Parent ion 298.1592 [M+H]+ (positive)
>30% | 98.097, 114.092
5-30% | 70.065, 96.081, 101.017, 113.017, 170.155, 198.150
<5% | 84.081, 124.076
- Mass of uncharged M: 297.1511
- What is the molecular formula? C14H23N3O2S
- Note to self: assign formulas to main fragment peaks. 198.150 C11H20NO2+, 170.155 C10H20NO+, 114.092 C6H12NO+, 113.017 C4H5N2S+, 101.017 C3H5N2S+, 98.097 C6H12N+, 96.081 C6H10N+, 70.065 C4H8N+
- Structural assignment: CC(C)COC1CCN(CC(=O)Nc2nccs2)CC1
- MS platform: Bruker timsTOF Pro 2
- Collision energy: 40 eV
- CCS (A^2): 175.2
